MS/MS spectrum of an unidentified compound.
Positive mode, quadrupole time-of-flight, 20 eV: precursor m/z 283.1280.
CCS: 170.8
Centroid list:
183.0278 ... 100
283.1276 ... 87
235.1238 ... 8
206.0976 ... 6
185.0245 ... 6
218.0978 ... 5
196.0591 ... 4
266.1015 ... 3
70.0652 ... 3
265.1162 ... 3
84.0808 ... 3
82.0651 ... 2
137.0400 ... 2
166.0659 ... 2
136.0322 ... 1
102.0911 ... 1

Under [M+H]+, neutral M equals 283.1280 - 1.0073 = 282.1207 Da.
At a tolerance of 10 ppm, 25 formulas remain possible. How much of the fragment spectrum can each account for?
C14H19FN2OS +1.8 ppm, 96%
C11H17F3N2O3 +5.7 ppm, 93%
C17H18N2S +5.9 ppm, 91%
C9H14N8O3 +6.5 ppm, 95%
C7H16F2N8S +7.3 ppm, 94%
Explained-intensity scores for C14H19FN2OS and C9H14N8O3 are indistinguishable; the molecular formula is C14H19FN2OS (+1.8 ppm, RDBE 6).
MS2 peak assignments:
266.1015 C14H17FNOS+, loss of ammonia (H3N)
235.1238 C13H16FN2O+, loss of methanethiol (CH4S)
218.0978 C13H13FNO+, loss of CH7NS
206.0976 C12H13FNO+, loss of C2H7NS
196.0591 C10H11FNS+, loss of C4H9NO
183.0278 C9H8FOS+, loss of C5H12N2
70.0652 C4H8N+, loss of C10H12FNOS; pyrrolinium (proline/pyrrolidine immonium)
Possible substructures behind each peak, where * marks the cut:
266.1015 *CC1CCN(C(=O)c2ccc(F)c(CSC)c2)C1
235.1238 *Cc1cc(C(=O)N2CCC(CN)C2)ccc1F
218.0978 *Cc1cc(C(=O)N2CCC(C*)C2)ccc1F
183.0278 *C(=O)c1ccc(F)c(CSC)c1
This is 1-(1-{4-fluoro-3-[(methylsulfanyl)methyl]benzoyl}pyrrolidin-3-yl)methanamine (C14H19FN2OS): CSCc1cc(C(=O)N2CCC(CN)C2)ccc1F
